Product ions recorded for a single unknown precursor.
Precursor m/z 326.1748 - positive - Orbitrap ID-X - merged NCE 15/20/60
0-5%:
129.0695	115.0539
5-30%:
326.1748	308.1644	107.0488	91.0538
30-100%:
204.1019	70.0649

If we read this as [M+H]+, the neutral should be 326.1748 - 1.0073 = 325.1675 Da.
5 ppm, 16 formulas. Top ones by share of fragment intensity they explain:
C20H23NO3 -0.8 ppm, 100%
C15H24ClN5O +1.8 ppm, 100%
C14H24N5O2P +2.3 ppm, 100%
C13H23N7OS -2.9 ppm, 100%
Result: C20H23NO3 (-0.8 ppm, RDBE 10). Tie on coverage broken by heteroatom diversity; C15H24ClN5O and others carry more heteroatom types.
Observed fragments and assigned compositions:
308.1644 C20H22NO2+, loss of water (H2O)
204.1019 C12H14NO2+, loss of C8H10O
107.0488 C7H7O+, loss of C13H17NO2; hydroxybenzyl
91.0538 C7H7+, loss of C13H17NO3; benzyl/tropylium
70.0649 C4H8N+, loss of C16H16O3; pyrrolinium (proline/pyrrolidine immonium)
Substructures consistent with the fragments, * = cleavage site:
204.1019 *C1CCCN1C(=O)Cc1ccc(O)cc1
70.0649 *C1CCCN1*
The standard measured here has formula C20H23NO3 and structure O=C(Cc1ccc(O)cc1)N1CCCC1CC(O)c1ccccc1.
Isomers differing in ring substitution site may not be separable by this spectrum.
